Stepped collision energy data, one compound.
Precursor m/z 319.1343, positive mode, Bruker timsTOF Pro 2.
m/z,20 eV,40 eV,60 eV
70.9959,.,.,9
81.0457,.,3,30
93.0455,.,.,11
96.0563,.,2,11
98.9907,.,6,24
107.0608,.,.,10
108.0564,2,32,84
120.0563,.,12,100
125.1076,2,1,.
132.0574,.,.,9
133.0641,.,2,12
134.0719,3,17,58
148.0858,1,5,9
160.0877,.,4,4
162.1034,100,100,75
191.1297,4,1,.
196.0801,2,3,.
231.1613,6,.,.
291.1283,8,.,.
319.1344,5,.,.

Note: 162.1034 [C9H12N3+] is the top peak at low CE, replaced by 120.0563 [C6H6N3+] once the energy is high.
{"adduct": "[M+H]+", "fragments": "162.1034 C9H12N3+, 134.0719 C7H8N3+, 120.0563 C6H6N3+, 108.0564 C5H6N3+, 96.0563 C4H6N3+, 93.0455 C5H5N2+, 81.0457 C4H5N2+", "formula": "C14H18N6OS", "name": "N,4-dimethyl-N-{[1-(pyridazin-3-yl)pyrrolidin-2-yl]methyl}-1,2,3-thiadiazole-5-carboxamide", "smiles": "Cc1nnsc1C(=O)N(C)CC1CCCN1c1cccnn1"}
